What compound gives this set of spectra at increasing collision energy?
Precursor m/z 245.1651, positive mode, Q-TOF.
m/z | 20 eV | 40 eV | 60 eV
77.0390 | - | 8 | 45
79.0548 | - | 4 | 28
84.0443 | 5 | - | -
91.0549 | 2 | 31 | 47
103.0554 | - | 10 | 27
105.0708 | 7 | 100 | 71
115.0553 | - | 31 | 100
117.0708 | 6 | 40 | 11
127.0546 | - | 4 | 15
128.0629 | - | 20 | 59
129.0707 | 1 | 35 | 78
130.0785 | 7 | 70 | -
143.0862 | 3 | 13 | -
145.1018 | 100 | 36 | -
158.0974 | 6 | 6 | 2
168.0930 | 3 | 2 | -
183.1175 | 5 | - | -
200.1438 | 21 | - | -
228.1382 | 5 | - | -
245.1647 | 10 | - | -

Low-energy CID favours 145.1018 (C11H13+), whereas high-energy CID favours 115.0553 (C9H7+).
What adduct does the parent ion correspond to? [M+H]+. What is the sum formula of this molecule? C15H20N2O. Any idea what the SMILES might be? Cc1ccccc1C1CC(NC2(C(N)=O)CC2)C1.
